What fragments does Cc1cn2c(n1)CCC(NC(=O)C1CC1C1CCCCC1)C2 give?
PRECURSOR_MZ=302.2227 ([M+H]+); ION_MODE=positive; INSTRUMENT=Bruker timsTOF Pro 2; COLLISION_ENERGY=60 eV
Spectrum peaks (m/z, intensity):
79.0547:11% 81.0453:7% 81.0700:10% 91.0545:18% 95.0607:45% 96.0686:58% 105.0700:6% 109.0763:36% 120.0687:34% 133.0765:37% 135.0922:100% 153.1025:11%
